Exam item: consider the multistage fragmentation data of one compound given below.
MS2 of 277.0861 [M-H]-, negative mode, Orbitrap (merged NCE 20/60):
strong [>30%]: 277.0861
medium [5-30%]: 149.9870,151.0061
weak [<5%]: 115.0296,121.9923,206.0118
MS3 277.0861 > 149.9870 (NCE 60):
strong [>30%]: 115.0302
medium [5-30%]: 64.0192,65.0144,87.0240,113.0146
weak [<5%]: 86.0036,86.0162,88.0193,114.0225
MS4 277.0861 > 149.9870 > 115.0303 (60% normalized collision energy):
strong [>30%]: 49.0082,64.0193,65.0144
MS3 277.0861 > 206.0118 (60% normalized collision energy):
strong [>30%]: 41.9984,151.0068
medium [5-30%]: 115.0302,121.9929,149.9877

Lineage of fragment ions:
C13H14ClN4O- -(C4H9N)-> C9H5ClN3O-
- what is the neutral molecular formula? C13H15ClN4O
- Translate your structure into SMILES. CN1CCN(C(=O)c2n[nH]c3ccc(Cl)cc23)CC1
- Exam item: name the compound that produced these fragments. 5-chloro-3-(4-methylpiperazine-1-carbonyl)-1H-indazole
